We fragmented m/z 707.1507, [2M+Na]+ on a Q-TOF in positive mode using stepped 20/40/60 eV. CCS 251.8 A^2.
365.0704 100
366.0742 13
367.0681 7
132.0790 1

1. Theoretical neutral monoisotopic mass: 342.0805
2. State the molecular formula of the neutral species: C15H19ClN2O3S
3. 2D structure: Cc1cccc(Cl)c1S(=O)(=O)N1CC2CCCC2C1C(N)=O
